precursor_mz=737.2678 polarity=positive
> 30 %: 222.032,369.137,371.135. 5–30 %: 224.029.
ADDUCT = [2M+H]+
NEUTRAL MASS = 368.1292
FORMULA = C21H21ClN2O2
FRAGMENTS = 222.032 C11H9ClNO2+
RDBE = 12
SMILES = O=C(c1cc(N2CCCC2=O)ccc1Cl)N1CCC(c2ccccc2)C1
INSTRUMENT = Bruker timsTOF Pro 2
COLLISION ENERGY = 20/40/60 eV combined
CCS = 269.1
